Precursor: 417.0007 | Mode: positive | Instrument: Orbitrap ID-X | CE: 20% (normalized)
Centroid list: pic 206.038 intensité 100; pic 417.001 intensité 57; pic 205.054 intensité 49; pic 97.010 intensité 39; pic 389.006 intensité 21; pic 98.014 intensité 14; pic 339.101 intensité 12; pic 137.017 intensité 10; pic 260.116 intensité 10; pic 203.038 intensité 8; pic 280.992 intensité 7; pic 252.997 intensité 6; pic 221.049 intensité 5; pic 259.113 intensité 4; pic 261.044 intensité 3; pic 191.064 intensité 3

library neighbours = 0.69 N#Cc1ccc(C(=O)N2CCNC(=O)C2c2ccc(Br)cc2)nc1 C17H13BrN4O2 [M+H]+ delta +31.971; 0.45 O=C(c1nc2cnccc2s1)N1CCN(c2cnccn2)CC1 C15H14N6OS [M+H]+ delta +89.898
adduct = [M+H]+
formula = C17H13BrN4O2S
precursor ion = C17H14BrN4O2S+
fragments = 389.006 C16H14BrN4OS+; 206.038 C9H8N3OS+; 205.054 C9H9N4S+
smiles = O=C1NCCN(C(=O)c2nc3cccnc3s2)C1c1cccc(Br)c1
